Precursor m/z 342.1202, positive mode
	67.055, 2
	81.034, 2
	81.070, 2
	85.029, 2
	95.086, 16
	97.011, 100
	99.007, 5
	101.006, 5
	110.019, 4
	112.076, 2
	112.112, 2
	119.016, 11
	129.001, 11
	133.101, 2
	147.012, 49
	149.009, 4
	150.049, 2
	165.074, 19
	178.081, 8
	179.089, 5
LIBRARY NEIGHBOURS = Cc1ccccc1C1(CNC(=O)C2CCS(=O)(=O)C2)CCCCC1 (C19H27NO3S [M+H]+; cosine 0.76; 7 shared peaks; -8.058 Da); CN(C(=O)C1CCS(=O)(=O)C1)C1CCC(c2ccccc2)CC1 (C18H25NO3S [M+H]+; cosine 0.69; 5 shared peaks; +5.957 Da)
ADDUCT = [M+H]+
CANDIDATE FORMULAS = C14H23ClF2NO2P (+1.8 ppm), C16H23NO3S2 (+2.9 ppm), C13H19ClF3N3O2 (+3.3 ppm), C11H15F4N5O3 (+5.3 ppm), C13H21F2NO5S (+6.1 ppm); 61 CHNOPSFCl formulas within 10 ppm
FORMULA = C16H23NO3S2
SMILES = O=C(CC1CS(=O)(=O)C1)NCC1(c2cccs2)CCCCC1
INSTRUMENT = Bruker timsTOF Pro 2
COLLISION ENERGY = 40 eV
CCS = 179.4
